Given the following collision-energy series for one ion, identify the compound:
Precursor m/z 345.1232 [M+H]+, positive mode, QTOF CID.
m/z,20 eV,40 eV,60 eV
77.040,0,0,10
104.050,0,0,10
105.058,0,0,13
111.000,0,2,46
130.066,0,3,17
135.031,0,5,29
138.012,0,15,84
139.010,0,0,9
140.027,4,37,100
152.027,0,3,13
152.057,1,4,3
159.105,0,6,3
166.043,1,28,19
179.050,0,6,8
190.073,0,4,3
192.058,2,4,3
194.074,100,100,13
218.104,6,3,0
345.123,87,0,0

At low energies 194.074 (C11H13ClN+) dominates the spectrum; 140.027 (C7H7ClN+) does so at high energies.
fragments: 194.074 C11H13ClN+; 166.043 C9H9ClN+; 152.027 C8H7ClN+; 140.027 C7H7ClN+; 138.012 C7H5ClN+; 135.031 C5H3N4O+; 130.066 C9H8N+; 111.000 C6H4Cl+
formula: C16H17ClN6O
smiles: O=c1nc(NC2CCN(c3ccc(Cl)cc3)CC2)[nH]c2[nH]ncc12
